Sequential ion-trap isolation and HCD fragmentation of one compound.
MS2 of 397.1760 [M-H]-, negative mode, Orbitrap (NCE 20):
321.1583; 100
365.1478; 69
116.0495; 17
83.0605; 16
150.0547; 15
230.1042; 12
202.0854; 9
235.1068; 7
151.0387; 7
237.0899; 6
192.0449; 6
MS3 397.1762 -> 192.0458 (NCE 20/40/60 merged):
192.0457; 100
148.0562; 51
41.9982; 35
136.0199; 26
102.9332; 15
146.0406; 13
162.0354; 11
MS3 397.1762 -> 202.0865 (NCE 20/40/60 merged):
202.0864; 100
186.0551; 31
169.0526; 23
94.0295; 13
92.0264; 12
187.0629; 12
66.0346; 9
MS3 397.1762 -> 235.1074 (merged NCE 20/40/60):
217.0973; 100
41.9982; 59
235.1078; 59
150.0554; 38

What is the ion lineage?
C22H25N2O5- -(C10H13NO3)-> C12H12NO2-
C22H25N2O5- -(C10H10O2)-> C12H15N2O3-
formula: C22H26N2O5
smiles: COC(=O)C(Cc1ccccc1)NC(=O)CCCNC(=O)c1cccc(OC)c1
